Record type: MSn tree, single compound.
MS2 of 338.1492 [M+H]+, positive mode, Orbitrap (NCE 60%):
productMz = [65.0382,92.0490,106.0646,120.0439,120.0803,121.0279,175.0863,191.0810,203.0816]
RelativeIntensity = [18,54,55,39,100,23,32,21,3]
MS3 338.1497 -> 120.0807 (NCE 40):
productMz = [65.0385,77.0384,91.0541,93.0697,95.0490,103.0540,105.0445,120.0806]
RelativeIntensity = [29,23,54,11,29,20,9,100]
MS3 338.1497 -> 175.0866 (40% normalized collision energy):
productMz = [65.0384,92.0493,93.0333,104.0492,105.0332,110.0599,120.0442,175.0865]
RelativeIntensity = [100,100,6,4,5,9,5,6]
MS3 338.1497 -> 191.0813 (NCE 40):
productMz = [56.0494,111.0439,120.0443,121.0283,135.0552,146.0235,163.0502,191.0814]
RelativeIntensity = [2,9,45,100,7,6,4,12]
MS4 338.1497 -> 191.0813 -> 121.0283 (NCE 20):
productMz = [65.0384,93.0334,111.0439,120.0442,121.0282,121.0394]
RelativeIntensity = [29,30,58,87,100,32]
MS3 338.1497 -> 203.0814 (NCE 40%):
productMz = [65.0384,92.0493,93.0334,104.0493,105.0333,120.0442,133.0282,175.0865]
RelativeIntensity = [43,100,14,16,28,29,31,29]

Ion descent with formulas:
C19H20N3O3+ -(C11H10N2O3)-> C8H10N+
C19H20N3O3+ -(C9H9NO2)-> C10H11N2O+
C19H20N3O3+ -(C9H9NO)-> C10H11N2O2+
C19H20N3O3+ -(C8H9NO)-> C11H11N2O2+
1. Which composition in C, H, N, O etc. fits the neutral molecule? C19H19N3O3
2. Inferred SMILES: CCc1nnc(-c2cccc(OCC(=O)Nc3ccccc3C)c2)o1
